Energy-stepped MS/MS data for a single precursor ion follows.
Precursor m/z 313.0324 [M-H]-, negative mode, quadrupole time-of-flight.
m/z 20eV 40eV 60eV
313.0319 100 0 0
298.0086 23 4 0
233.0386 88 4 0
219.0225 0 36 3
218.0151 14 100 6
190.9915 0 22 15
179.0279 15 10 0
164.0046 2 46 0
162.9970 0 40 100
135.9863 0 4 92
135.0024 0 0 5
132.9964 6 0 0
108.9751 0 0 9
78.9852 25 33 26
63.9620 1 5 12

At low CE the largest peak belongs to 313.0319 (C12H13N2O4S2-); by high CE, 162.9970 (C7H3N2OS-) is largest.
{"fragments": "298.0086 C11H10N2O4S2-, 233.0386 C11H9N2O2S-, 219.0225 C10H7N2O2S-, 218.0151 C10H6N2O2S-, 190.9915 C8H3N2O2S-, 179.0279 C8H7N2OS-, 162.9970 C7H3N2OS-, 78.9852 CH3O2S-", "formula": "C12H14N2O4S2", "smiles": "COc1ccc2nc(NC(=O)CCS(C)(=O)=O)sc2c1", "name": "3-methanesulfonyl-N-(6-methoxy-1,3-benzothiazol-2-yl)propanamide"}
